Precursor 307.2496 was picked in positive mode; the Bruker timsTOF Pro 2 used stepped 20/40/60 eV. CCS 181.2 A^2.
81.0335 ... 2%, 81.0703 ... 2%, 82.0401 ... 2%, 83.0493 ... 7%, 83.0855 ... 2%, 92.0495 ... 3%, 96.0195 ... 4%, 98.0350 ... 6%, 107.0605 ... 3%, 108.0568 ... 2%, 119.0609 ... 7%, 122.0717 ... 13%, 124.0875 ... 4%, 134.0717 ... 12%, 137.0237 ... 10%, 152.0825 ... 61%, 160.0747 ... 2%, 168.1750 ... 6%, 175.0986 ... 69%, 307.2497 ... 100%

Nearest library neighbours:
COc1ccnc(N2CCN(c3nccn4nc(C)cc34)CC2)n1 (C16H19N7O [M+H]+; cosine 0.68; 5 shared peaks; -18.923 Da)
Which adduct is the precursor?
[M+H]+
Exact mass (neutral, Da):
306.2420
Formula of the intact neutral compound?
C17H30N4O
Functional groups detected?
secondary amine
Give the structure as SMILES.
CC(C)C1CCC(CNCC2CCOC2c2ncn[nH]2)CC1
Compound:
rac-{[4-(propan-2-yl)cyclohexyl]methyl}({[(2R,3R)-2-(1H-1,2,4-triazol-5-yl)oxolan-3-yl]methyl})amine
